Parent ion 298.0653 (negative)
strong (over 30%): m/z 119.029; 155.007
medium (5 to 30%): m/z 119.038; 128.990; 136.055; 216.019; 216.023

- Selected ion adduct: [M-H]-
- Empirical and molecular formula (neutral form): C14H15ClFNO3
- Annotation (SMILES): C=CCCC(=O)NC(CC(=O)O)c1ccc(Cl)c(F)c1
- Which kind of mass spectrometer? Bruker timsTOF Pro 2
- Which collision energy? 40 eV
- CCS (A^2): 170.4
